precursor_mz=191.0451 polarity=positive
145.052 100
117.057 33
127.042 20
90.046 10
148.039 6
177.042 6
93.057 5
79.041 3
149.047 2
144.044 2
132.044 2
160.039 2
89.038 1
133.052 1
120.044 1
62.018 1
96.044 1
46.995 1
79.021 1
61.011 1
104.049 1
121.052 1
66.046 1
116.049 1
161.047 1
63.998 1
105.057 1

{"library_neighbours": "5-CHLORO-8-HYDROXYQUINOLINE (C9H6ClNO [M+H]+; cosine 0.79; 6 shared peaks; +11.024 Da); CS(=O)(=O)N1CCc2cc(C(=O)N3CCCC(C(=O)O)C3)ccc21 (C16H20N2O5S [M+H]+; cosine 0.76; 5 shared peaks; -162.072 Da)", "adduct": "[M+H]+", "formula": "C9H6N2O3", "fragments": "145.052 C9H7NO+; 127.042 C9H5N+; 117.057 C8H7N+", "smiles": "c1([N+](=O)[O-])ccc(O)c2ncccc12", "name": "Nitroxoline", "instrument": "Orbitrap ID-X", "collision_energy": "NCE 60%"}
